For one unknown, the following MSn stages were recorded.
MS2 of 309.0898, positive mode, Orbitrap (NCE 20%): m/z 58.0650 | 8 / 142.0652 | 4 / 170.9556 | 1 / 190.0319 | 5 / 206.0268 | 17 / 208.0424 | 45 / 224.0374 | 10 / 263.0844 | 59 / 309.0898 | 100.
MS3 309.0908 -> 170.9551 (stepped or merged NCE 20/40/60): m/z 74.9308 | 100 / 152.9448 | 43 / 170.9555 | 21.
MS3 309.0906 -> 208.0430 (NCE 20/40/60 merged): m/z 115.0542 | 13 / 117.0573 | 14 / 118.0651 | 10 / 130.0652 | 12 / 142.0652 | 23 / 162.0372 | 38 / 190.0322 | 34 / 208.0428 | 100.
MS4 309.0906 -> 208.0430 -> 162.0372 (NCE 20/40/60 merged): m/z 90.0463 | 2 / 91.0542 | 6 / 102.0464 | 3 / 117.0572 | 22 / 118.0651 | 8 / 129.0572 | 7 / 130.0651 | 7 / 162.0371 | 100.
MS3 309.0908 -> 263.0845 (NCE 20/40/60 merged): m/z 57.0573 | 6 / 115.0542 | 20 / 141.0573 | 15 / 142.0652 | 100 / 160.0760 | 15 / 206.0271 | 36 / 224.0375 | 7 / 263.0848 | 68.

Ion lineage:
C14H17N2O4S+ -(C4H7NO2)-> C10H10NO2S+ -(CH2O2)-> C9H8NS+
C14H17N2O4S+ -(CH2O2)-> C13H15N2O2S+
What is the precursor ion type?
[M+H]+
MolecularFormula:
C14H16N2O4S
What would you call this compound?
(2S)-2-(N-methyl-6-methylquinoline-8-sulfonamido)propanoic acid
Annotation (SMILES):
C(C)(C(=O)O)N(C)S(=O)(=O)c1cc(C)cc2cccnc12
